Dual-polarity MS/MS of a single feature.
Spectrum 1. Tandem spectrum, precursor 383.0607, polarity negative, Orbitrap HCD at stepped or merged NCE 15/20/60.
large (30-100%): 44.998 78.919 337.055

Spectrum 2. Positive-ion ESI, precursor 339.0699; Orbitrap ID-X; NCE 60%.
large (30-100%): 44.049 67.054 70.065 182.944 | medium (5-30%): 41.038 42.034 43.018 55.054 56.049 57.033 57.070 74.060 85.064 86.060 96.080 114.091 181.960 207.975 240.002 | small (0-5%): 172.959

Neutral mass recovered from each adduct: 338.0625 from 383.0607 as [M+HCOO]-, 338.0626 from 339.0699 as [M+H]+.
1. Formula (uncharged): C15H19BrN2O2
2. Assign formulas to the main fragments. from the [M+H]+ precursor, 182.944 C7H4BrO+; 70.065 C4H8N+; 67.054 C5H7+; 44.049 C2H6N+; 42.034 C2H4N+
3. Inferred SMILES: O=C(NC1CN(C2CCOCC2)C1)c1cccc(Br)c1
